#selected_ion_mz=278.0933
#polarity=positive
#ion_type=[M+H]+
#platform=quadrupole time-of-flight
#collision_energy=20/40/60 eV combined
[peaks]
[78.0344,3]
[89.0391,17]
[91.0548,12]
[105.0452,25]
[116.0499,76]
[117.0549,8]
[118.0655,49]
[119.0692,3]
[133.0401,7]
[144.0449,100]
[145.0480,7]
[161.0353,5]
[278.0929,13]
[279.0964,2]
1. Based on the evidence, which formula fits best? C16H11N3O2
2. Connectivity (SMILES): N#Cc1ccc(O)c(NC(=O)c2ccc3[nH]ccc3c2)c1
